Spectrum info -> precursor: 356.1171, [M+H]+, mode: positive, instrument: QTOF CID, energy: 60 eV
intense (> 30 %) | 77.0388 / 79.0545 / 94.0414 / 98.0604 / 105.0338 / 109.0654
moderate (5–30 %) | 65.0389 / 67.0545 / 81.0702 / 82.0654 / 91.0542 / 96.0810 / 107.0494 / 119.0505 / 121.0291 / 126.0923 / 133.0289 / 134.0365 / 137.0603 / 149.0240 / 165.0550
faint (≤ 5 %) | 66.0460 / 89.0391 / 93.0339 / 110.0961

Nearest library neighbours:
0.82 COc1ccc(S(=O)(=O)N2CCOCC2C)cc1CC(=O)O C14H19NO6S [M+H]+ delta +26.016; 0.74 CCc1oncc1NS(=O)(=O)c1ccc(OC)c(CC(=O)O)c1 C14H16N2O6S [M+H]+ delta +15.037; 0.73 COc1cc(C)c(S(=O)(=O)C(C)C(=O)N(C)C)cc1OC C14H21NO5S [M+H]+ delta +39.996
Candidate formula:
C16H21NO6S
Annotate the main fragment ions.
109.0654 C7H9O+, 98.0604 C5H8NO+, 77.0388 C6H5+
Translate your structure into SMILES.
COc1ccc(S(=O)(=O)N2CCOC3CCCC32)cc1CC(=O)O
